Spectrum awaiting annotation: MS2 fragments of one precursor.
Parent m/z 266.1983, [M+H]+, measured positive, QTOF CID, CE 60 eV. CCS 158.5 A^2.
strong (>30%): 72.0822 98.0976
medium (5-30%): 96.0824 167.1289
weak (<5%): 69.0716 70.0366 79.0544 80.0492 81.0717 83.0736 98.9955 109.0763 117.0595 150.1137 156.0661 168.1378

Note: [M+H]+ assumed; M = 266.1983 - 1.0073 = 265.1910 Da.
6 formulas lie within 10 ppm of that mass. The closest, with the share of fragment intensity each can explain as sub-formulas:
C10H24FN5O2 -1.4 ppm, 82%
C13H23N5O +2.9 ppm, 97%
C11H28N3O2P -3.4 ppm, 86%
Result: C13H23N5O explains the most MS/MS signal at +2.9 ppm, RDBE 5.
With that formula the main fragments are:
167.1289 C8H15N4+, loss of C5H9NO
109.0763 C6H9N2+, loss of C7H15N3O
98.0976 C6H12N+, loss of C7H12N4O
96.0824 C6H10N+, loss of C7H14N4O
72.0822 C4H10N+, loss of C9H14N4O; valine immonium
Conclusion: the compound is CC(C)C(N)C(=O)N1CCCC(Cn2cncn2)C1, formula C13H23N5O.
